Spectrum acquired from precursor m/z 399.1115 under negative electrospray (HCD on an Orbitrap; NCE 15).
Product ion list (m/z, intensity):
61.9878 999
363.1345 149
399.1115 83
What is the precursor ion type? [M+Cl]-
Which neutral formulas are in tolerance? C11H18F2N8O4 (+0.5 ppm), C21H20N2O4 (-0.6 ppm), C14H17F5N6 (-3.8 ppm), C10H23ClF2N6O4 (-4.5 ppm); 46 CHNOPSFCl formulas within 5 ppm
What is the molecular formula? C21H20N2O4
What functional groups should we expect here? amide; methoxy; benzene ring; furan
2D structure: COc1ccc(CC(=O)Nc2cccc(C(=O)NCc3ccco3)c2)cc1
